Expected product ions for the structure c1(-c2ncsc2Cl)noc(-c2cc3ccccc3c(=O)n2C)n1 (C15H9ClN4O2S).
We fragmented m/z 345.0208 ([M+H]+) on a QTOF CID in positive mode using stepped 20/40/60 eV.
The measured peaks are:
#M/Z	RA
345.021	34
186.055	45
158.061	100
143.037	4
131.050	32
130.065	4
117.034	4
116.050	4
115.041	2
103.054	12
89.039	63
CCS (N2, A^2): 177.3
